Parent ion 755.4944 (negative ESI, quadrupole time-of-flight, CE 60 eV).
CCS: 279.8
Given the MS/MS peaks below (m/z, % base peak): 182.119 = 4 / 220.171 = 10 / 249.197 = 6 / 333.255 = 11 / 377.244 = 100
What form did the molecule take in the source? [2M-H]-. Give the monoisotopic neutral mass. 378.2519. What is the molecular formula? C21H34N2O4. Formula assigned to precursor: C42H67N4O8-. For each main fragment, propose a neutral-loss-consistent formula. 377.244 C21H33N2O4-; 333.255 C20H33N2O2-; 249.197 C15H25N2O-; 220.171 C14H22NO-; 182.119 C10H16NO2-. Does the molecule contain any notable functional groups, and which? carboxylic acid, amide, piperidine. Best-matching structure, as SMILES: C1(C(=O)N2CCC(C(=O)O)C3CCCCC32)CCCN(C(=O)C(C)CC)C1.
